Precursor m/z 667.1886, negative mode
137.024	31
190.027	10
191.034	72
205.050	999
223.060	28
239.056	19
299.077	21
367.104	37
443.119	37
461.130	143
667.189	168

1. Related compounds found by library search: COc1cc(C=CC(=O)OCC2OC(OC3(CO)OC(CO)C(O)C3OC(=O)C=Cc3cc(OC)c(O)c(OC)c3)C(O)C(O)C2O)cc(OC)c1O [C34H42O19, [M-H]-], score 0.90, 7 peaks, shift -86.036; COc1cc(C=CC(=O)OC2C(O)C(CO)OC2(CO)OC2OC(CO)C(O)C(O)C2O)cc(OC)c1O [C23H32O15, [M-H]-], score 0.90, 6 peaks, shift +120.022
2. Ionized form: [M-H]-
3. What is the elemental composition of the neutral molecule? C30H36O17
4. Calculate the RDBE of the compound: 13
5. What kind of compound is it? Cinnamic acids and derivatives
6. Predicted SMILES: COc1cc(C=CC(=O)OC2C(O)C(CO)OC2(CO)OC2OC(COC(=O)c3ccc(O)cc3)C(O)C(O)C2O)cc(OC)c1O
7. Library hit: Tenuifoliside B
8. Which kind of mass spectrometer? Orbitrap ID-X
9. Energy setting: NCE 20%
